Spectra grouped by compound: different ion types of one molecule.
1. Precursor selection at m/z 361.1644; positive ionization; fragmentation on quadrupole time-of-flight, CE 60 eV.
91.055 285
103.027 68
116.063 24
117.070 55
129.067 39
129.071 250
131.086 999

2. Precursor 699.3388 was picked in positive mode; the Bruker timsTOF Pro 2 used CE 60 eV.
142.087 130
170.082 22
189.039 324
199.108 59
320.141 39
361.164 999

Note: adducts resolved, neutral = 338.1752 from 361.1644 as [M+Na]+, 338.1748 from 699.3388 as [2M+Na]+.
{"formula": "C19H22N4O2", "fragments": "from the [2M+Na]+ precursor, 361.164 C19H22N4NaO2+, 189.039 C6H6N4NaO2+", "smiles": "C(N)(=O)c1nccnc1C(=O)NC1CCCc2ccc(C(C)C)cc21"}
